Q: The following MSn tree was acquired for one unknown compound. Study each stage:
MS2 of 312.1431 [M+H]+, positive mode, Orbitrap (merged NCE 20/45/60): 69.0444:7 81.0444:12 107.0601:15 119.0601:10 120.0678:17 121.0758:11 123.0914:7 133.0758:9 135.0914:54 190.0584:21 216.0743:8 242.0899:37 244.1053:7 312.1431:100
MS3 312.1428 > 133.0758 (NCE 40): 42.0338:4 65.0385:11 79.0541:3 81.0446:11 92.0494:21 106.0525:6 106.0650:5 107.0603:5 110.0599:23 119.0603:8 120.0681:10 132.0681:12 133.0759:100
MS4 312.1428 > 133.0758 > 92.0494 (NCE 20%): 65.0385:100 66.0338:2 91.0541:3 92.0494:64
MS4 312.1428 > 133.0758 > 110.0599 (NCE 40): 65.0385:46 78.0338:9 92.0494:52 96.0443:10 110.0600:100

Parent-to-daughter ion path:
C14H17F3N5+ -(C6H8F3N3)-> C8H9N2+ -(C2H3N)-> C6H6N+
Q: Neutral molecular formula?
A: C14H16F3N5
Q: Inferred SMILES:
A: Cc1cc(C(F)(F)F)nc(N2CCC(c3ncc[nH]3)CC2)n1
